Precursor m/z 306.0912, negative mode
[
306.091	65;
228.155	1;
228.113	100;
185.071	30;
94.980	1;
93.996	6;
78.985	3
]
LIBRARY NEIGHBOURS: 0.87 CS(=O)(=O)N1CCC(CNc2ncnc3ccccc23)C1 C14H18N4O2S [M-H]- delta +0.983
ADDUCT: [M-H]-
FORMULA: C14H17N3O3S
PRECURSOR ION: C14H16N3O3S-
FRAGMENTS: 228.113 C13H14N3O-; 185.071 C11H9N2O-; 93.996 CH4NO2S-
SMILES: CS(=O)(=O)N1CCN(C(=O)c2cccc3cc[nH]c23)CC1
INSTRUMENT: Orbitrap ID-X
COLLISION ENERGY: NCE 20
